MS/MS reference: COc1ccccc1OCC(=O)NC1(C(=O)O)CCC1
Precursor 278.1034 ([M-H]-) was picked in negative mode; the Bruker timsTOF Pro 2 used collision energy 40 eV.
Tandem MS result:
| m/z | rel. int. | ion |
|---|---|---|
| 108.021 | 100 | C6H4O2- |
| 123.045 | 16 | C7H7O2- |
| 114.056 | 12 | C5H8NO2- |
| 126.019 | 7 | C5H4NO3- |
| 124.041 | 6 | C6H6NO2- |
| 148.016 | 2 | C8H4O3- |
| 96.044 | 2 | C5H6NO- |
CCS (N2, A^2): 238.3
